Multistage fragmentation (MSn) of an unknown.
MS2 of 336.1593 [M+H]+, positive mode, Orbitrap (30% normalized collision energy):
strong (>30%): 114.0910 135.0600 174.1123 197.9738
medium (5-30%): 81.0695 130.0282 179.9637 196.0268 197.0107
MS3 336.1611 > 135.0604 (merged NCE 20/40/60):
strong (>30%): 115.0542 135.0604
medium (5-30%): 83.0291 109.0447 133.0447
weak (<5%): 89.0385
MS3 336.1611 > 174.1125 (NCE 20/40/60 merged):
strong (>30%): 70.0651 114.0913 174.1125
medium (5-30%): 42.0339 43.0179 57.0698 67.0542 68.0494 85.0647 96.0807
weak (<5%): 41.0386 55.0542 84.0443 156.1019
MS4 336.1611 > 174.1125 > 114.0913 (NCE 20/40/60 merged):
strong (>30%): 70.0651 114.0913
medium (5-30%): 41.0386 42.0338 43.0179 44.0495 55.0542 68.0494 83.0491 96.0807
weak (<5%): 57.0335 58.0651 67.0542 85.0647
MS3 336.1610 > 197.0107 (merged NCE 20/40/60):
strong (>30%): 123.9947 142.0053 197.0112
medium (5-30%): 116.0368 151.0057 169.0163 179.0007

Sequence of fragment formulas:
C18H23FNO4+ -(C9H15NO4)-> C9H8F+
C18H23FNO4+ -(C10H7FO)-> C8H16NO3+ -(C2H4O2)-> C6H12NO+
1. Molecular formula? C18H22FNO4
2. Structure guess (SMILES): O=C(O)CCN(CC1CCCO1)C(=O)C1CCc2cc(F)ccc21
